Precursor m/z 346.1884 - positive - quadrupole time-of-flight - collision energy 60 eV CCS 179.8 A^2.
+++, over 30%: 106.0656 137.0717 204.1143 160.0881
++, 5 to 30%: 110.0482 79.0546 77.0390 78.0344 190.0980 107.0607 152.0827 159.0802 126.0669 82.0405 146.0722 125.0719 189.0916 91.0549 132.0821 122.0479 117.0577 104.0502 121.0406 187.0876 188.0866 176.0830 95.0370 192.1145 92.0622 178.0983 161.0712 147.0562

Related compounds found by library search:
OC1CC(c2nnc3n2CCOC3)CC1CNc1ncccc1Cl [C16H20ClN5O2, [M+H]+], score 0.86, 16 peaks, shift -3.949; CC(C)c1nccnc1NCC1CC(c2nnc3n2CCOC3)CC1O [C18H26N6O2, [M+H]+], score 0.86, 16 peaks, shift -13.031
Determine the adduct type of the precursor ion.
[M+H]+
Candidate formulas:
C14H24FN5O4 (-0.3 ppm), C17H23N5O3 (+3.0 ppm), C9H28ClN9OS (-4.3 ppm), C22H23N3O (-8.7 ppm); 36 CHNOPSFCl formulas within 10 ppm
Formula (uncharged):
C17H23N5O3
Best-matching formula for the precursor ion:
C17H24N5O3+
Moieties:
alcohol; methoxy; pyridine
Proposed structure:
C1(c2nnc3n2CCOC3)CC(O)C(CNc2ncccc2OC)C1
